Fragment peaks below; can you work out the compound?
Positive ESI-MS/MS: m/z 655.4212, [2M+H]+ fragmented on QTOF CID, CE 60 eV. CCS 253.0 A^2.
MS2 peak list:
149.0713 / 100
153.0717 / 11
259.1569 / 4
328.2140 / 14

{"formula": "C18H25N5O", "rdbe": "9", "smiles": "Cc1nn(C)c(C)c1C1CCCN1C(=O)c1ccc(N(C)C)nc1"}
